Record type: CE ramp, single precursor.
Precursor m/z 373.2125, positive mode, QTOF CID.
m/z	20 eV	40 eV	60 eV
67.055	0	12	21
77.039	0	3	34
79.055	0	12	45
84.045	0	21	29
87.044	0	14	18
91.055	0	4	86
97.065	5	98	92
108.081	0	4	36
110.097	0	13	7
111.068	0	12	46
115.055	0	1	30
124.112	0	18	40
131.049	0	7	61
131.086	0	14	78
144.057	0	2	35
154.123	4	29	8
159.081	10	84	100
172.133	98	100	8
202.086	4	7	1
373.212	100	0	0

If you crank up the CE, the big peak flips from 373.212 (C21H29N2O4+) to 159.081 (C11H11O+).
Question: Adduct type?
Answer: [M+H]+
Question: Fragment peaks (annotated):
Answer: 172.133 C9H18NO2+; 159.081 C11H11O+; 154.123 C9H16NO+; 144.057 C10H8O+; 131.086 C10H11+; 131.049 C9H7O+; 124.112 C8H14N+; 115.055 C9H7+
Question: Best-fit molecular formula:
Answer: C21H28N2O4
Question: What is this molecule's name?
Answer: 2-methyl-N-[2-(2-methyl-1-benzofuran-3-yl)ethyl]-1,9-dioxa-4-azaspiro[5.5]undecane-4-carboxamide
Question: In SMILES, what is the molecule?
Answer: Cc1oc2ccccc2c1CCNC(=O)N1CC(C)OC2(CCOCC2)C1
